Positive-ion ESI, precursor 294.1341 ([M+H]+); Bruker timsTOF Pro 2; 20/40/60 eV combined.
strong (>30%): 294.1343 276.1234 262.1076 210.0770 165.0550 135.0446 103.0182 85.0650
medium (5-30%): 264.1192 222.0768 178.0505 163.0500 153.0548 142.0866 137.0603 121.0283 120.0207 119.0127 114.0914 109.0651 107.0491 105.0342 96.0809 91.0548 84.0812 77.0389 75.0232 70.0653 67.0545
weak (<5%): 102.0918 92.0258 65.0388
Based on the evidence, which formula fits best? C15H19NO5
Structure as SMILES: COC(=O)c1ccc(OCC(=O)NCC2CCCO2)cc1
Proper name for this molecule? methyl 4-({[(oxolan-2-yl)methyl]carbamoyl}methoxy)benzoate
